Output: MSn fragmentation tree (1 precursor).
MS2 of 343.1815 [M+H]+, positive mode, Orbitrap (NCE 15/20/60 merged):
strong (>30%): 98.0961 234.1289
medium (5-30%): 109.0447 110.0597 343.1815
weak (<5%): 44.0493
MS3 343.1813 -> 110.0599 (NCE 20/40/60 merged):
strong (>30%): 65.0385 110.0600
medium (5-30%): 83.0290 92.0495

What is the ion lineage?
C20H24FN2O2+ -(C14H16FNO)-> C6H8NO+
{"formula": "C20H23FN2O2", "smiles": "Cc1cccnc1OCC1CCN(C(=O)Cc2ccc(F)cc2)CC1"}
